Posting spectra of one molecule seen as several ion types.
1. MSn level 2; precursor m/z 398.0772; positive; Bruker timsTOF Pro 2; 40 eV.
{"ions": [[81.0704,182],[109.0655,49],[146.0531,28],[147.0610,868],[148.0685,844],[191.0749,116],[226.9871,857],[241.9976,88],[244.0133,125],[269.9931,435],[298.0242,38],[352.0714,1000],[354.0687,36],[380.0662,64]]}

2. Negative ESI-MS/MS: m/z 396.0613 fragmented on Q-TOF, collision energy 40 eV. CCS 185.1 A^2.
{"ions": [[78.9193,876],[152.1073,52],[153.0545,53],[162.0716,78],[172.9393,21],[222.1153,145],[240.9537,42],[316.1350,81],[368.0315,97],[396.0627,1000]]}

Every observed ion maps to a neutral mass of 397.0699 from 398.0772 as [M+H]+, 397.0686 from 396.0613 as [M-H]-.
Formula	C18H21BrFNO3
Fragments	from the [M-H]- precursor, 368.0315 C16H16BrFNO3-, 316.1350 C18H19FNO3-, 222.1153 C12H16NO3-, 162.0716 C10H9FN-, 78.9193 Br-
Smiles	O=C(O)C1CCC(C(=O)N2CCCC2c2cc(F)cc(Br)c2)CC1
Name	4-[2-(3-bromo-5-fluorophenyl)pyrrolidine-1-carbonyl]cyclohexane-1-carboxylic acid
